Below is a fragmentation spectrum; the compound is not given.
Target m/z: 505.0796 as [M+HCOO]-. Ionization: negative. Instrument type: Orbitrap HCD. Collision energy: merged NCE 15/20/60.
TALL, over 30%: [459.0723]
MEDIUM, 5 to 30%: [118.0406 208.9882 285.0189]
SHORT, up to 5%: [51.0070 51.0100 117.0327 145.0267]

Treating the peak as [M+HCOO]- leaves a neutral of 505.0796 - 44.9982 = 460.0814 Da.
Of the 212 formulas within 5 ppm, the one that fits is C21H15F3N4O3S (-0.6 ppm, RDBE 15).
With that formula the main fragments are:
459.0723 C21H14F3N4O3S-, loss of formic acid from the adduct (CH2O2)
118.0406 C6H4N3-, loss of C16H12F3NO5S
Annotation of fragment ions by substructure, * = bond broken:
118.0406 *c1cnc2[nH]ncc2c1
Ontology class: Benzenoids > Benzene and substituted derivatives > Trifluoromethylbenzenes
Correct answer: O=C(NCc1ccc(S(=O)(=O)c2cccc(C(F)(F)F)c2)cc1)c1cnc2[nH]ncc2c1 with formula C21H15F3N4O3S
